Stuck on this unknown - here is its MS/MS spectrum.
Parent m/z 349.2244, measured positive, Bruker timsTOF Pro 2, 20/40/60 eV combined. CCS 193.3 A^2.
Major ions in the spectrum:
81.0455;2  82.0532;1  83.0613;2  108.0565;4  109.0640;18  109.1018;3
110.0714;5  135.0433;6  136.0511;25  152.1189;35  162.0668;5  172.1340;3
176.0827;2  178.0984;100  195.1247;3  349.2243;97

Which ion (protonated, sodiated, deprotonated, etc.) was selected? [M+H]+. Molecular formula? C18H28N4O3. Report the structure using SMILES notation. CC(C)Cc1ncc(NC(=O)NC(C)C2CC(C(=O)O)C2(C)C)cn1.
